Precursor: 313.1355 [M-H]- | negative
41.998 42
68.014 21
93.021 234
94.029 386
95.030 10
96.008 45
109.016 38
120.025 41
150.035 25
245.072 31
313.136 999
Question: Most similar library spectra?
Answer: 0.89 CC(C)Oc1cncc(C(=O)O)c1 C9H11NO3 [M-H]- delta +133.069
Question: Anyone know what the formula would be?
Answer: C18H19FN2O2
Question: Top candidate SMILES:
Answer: c1cc(C(=O)NCc2ccc(F)cc2)cc(OC2CCCC2)n1
Question: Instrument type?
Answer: Orbitrap ID-X
Question: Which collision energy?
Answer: NCE 20/45/60 merged
